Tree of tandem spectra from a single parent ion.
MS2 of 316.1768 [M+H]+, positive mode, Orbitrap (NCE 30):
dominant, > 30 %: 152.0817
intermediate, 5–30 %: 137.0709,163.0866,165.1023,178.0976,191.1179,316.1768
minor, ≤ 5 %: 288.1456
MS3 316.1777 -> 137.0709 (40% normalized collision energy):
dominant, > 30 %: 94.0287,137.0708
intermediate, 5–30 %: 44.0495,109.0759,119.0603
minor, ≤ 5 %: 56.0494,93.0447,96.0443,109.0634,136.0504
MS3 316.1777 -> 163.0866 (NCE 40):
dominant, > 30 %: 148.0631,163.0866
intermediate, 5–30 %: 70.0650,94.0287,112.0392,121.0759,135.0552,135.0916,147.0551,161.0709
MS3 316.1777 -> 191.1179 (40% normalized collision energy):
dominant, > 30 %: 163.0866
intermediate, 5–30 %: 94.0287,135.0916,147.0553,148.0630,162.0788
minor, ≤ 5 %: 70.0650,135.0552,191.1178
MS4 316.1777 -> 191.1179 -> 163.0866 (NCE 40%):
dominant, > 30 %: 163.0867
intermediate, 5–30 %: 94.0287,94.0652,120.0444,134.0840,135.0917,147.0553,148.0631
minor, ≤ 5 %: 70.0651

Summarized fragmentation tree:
C16H22N5O2+ -(C9H13N3O)-> C7H9N2O+
C16H22N5O2+ -(C7H11N3O)-> C9H11N2O+
C16H22N5O2+ -(C5H7N3O)-> C11H15N2O+ -(C2H4)-> C9H11N2O+
{"formula": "C16H21N5O2", "smiles": "CCOc1cccc(N2CCN(c3nccc(OC)n3)CC2)n1"}
